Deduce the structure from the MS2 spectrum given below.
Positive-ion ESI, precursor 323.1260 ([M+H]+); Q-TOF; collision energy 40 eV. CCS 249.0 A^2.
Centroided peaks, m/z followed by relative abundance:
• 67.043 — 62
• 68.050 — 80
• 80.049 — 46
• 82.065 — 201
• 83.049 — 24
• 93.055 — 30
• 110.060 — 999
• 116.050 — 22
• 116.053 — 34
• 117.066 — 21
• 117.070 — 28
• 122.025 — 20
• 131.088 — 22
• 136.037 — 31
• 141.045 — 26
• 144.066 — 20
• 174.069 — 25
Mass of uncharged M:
322.1178
Q: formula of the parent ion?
C16H15N6O2+
Assigned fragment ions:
110.060 C6H8NO+, 82.065 C5H8N+, 68.050 C4H6N+
What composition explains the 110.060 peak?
C6H8NO+
Which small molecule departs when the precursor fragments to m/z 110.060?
C10H7N5O
Deduce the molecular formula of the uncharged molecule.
C16H14N6O2
Degrees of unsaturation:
13
Does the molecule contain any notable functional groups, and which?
benzene ring, pyrimidine
Structure, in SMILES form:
CCc1cnc(Cn2cnc3c(nnn3-c3ccccc3)c2=O)o1
